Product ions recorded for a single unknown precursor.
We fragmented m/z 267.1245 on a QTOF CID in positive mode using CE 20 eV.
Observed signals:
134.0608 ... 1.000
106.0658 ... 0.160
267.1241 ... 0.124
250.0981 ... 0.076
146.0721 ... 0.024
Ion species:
[M+H]+
Formula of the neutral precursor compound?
C15H14N4O
Elucidated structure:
O=C(N)c1ccc(CN(C)c2ccc(C#N)cn2)cc1
